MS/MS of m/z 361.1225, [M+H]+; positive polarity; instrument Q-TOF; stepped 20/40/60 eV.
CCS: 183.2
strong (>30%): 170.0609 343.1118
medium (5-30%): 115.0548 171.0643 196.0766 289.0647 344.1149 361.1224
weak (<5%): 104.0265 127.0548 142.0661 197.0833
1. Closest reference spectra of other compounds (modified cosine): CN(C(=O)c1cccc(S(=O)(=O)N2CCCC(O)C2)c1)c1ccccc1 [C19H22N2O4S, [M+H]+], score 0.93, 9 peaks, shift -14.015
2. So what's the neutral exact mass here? 360.1144
3. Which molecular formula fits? C18H20N2O4S
4. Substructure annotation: amide, alcohol, sulfonamide, benzene ring, piperidine
5. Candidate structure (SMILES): O=C(Nc1ccccc1)c1cccc(S(=O)(=O)N2CCCC(O)C2)c1
6. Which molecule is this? 3-[(3-hydroxypiperidin-1-yl)sulfonyl]-N-phenylbenzamide
